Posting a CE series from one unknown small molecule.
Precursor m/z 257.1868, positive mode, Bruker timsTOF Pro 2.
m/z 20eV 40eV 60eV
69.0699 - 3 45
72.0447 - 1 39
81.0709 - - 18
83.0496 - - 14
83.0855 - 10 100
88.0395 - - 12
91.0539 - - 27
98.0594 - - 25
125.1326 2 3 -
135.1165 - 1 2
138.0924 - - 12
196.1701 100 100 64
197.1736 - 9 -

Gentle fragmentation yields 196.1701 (C12H22NO+) as the main ion, while stronger fragmentation makes 83.0855 (C6H11+) the main ion.
Which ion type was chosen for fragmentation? [M+H]+
From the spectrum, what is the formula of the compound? C13H24N2O3
Output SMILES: CC1CC(C(=O)NCCOC(N)=O)CC(C)(C)C1
Name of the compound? 2-[(3,3,5-trimethylcyclohexyl)formamido]ethyl carbamate
